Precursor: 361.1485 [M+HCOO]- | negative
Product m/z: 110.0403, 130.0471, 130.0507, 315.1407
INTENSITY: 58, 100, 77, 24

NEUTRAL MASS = 316.1511
CANDIDATE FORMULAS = C14H19F3N4O (-2.5 ppm), C9H25N4O6P (-2.8 ppm), C11H23ClF2N4O2 (+8.0 ppm), C19H21FO3 (+8.9 ppm), C16H26Cl2N2 (+9.5 ppm); 40 CHNOPSFCl formulas within 10 ppm
FORMULA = C14H19F3N4O
SMILES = CC(C)(C)n1cc(NC(=O)N2CC=C(C(F)(F)F)CC2)cn1
NAME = N-(1-tert-butyl-1H-pyrazol-4-yl)-4-(trifluoromethyl)-1,2,3,6-tetrahydropyridine-1-carboxamide
INSTRUMENT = Bruker timsTOF Pro 2
COLLISION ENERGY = 20/40/60 eV combined
CCS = 188.6
